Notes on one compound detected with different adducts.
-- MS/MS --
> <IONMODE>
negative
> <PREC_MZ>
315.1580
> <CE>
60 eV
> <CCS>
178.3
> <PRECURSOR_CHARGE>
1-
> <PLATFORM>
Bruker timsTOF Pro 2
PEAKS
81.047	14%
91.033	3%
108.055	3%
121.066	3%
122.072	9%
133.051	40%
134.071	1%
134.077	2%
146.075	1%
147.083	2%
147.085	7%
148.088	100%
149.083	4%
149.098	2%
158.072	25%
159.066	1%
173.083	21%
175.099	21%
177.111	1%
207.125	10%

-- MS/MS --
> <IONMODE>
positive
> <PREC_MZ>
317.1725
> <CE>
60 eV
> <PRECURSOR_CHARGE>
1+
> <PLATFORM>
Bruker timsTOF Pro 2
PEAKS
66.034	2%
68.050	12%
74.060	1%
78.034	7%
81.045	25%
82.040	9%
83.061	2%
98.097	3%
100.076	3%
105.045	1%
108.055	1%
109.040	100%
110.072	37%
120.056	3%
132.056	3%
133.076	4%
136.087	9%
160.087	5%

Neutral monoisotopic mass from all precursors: 316.1653 from 315.1580 as [M-H]-, 316.1652 from 317.1725 as [M+H]+.
1. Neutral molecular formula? C15H20N6O2
2. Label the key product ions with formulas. from the [M-H]- precursor, 175.099 C9H11N4-; 173.083 C9H9N4-; 158.072 C9H8N3-; 148.088 C8H10N3-; 133.051 C6H5N4-
3. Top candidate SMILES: COC1CC(c2nc(C3CC3)n[nH]2)N(C(=O)c2c[nH]c(C)n2)C1
